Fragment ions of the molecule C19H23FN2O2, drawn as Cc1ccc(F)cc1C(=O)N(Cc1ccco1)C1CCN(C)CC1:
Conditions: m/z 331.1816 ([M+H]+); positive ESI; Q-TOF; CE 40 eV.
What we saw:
(70.0648,6) "C4H8N+"; (81.0334,100) "C5H5O+"; (96.0810,12) "C6H10N+"; (98.0966,33) "C6H12N+"; (109.0452,14) "C7H6F+"; (137.0402,38) "C8H6FO+"
Ion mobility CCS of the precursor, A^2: 175.7
